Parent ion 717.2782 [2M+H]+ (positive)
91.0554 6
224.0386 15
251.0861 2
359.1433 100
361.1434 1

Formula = C19H22N2O3S
Fragments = 224.0386 C10H10NO3S+; 91.0554 C7H7+
Smiles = CCN(Cc1ccccc1)C(=O)c1ccc(N2CCCS2(=O)=O)cc1
Instrument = Bruker timsTOF Pro 2
Collision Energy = stepped 20/40/60 eV
Ccs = 258.9
